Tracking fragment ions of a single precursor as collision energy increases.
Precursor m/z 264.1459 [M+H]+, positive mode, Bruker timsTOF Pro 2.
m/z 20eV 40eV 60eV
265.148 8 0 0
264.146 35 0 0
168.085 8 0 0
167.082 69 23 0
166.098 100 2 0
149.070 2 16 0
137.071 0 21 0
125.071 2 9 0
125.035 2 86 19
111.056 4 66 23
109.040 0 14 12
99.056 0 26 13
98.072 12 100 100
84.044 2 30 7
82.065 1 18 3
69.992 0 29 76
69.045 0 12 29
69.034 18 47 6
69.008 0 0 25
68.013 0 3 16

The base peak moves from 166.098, C8H12N3O+, at the lowest energy to 98.072, C4H8N3+, at the highest.
Formula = C12H17N5O2
Smiles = c1(C)nc(C)nn1CC(C)C(=O)Nc1cc(C)on1
Name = 3-(3,5-dimethyl-1H-1,2,4-triazol-1-yl)-2-methyl-N-(5-methyl-1,2-oxazol-3-yl)propanamide
